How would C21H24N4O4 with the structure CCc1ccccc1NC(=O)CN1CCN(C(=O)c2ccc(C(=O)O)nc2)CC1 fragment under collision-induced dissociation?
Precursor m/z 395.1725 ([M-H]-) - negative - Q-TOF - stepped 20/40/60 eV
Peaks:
351.1834 : 1000, 395.1732 : 408, 204.1148 : 99, 78.0349 : 61, 203.1187 : 60, 147.0565 : 46, 230.0936 : 38, 82.0298 : 36, 120.0810 : 35, 121.0400 : 34, 229.1344 : 29
Collision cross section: 210.5
